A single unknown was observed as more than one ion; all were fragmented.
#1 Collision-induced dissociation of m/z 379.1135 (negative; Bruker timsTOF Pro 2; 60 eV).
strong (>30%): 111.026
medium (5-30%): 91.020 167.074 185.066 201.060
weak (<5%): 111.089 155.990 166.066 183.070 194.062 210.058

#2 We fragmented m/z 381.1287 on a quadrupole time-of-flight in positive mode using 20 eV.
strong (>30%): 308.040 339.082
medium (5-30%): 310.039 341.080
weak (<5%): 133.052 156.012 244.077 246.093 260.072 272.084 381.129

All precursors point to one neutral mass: 380.1208 from 379.1135 as [M-H]-, 380.1214 from 381.1287 as [M+H]+.
{"formula": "C18H21FN2O4S", "fragments": "from the [M-H]- precursor, 111.026 C6H4FO-", "smiles": "CC(C)N(C)S(=O)(=O)c1ccc(NC(=O)COc2ccccc2F)cc1"}
